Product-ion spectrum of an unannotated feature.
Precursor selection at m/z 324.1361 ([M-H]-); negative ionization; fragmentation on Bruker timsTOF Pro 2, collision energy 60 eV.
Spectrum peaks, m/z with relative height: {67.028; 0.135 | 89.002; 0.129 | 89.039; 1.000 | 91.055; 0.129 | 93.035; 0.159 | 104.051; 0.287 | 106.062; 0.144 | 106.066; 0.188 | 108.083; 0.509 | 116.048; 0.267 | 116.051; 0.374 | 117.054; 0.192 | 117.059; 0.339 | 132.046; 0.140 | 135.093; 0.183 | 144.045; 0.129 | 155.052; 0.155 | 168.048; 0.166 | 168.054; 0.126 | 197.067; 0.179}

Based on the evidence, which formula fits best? C18H19N3O3. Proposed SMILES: O=C(O)c1ccc2c(c1)CN(C(=O)c1ccnn1C1CCCC1)C2.
